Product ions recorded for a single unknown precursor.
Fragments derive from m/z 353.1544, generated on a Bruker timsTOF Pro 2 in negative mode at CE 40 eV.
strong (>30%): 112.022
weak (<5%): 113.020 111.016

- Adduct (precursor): [M+HCOO]-
- What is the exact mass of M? 308.1558
- Precursor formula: C17H25N2O4S-
- Annotate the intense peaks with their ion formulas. 112.022 C5H6NS-
- The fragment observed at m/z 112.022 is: C5H6NS-
- Proposed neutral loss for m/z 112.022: C12H19NO4
- State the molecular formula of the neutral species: C16H24N2O2S
- DBE: 6
- Moieties: urea, thiophene
- Molecular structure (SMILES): CCOC1CC(NC(=O)Nc2cscc2C)C12CCCC2
